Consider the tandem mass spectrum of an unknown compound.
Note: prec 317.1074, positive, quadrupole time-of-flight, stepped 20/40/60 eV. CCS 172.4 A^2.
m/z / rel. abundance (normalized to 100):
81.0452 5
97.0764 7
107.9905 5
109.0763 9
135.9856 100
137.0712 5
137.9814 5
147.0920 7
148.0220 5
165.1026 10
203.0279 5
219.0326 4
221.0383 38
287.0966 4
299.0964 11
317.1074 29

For [M+H]+ the neutral molecule weighs 317.1074 - 1.0073 = 316.1001.
My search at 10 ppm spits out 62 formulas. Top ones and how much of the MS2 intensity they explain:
C12H17FN4O3S -1.3 ppm, 89%
C9H15F3N4O5 +2.1 ppm, 84%
C15H16N4O2S +2.3 ppm, 96%
C13H21N2O3PS -2.9 ppm, 87%
C12H20ClF3N2S +4.2 ppm, 72%
Result: C15H16N4O2S explains the most MS/MS signal at +2.3 ppm, RDBE 10.
Assigned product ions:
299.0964 C15H15N4OS+, loss of water (H2O)
221.0383 C10H9N2O2S+, loss of C5H8N2
165.1026 C9H13N2O+, loss of C6H4N2OS
147.0920 C9H11N2+, loss of C6H6N2O2S
135.9856 C6H2NOS+, loss of C9H15N3O
109.0763 C6H9N2+, loss of C9H8N2O2S
97.0764 C5H9N2+, loss of C10H8N2O2S
The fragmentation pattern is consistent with CCn1cc(C2OCCC2NC(=O)c2sccc2C#N)cn1, formula C15H16N4O2S.
